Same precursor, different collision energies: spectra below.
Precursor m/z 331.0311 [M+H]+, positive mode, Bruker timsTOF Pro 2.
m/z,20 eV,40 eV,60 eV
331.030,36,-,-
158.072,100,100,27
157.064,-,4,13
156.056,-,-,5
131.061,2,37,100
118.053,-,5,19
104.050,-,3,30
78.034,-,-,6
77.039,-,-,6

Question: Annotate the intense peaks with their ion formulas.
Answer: 158.072 C9H8N3+; 157.064 C9H7N3+
Question: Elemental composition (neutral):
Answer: C13H11BrN6
Question: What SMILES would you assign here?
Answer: Brc1cncnc1NCc1cccnc1-n1cccn1
Question: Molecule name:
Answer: 5-bromo-N-{[2-(1H-pyrazol-1-yl)pyridin-3-yl]methyl}pyrimidin-4-amine
